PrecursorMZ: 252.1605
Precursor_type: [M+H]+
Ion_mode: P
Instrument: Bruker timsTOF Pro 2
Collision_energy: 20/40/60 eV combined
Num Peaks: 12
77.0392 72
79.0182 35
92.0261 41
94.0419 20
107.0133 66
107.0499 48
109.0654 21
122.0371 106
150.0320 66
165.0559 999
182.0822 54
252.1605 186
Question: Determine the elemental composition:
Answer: C14H21NO3
Question: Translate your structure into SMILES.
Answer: COc1ccc(OC)c(C(=O)NC(C)C(C)C)c1
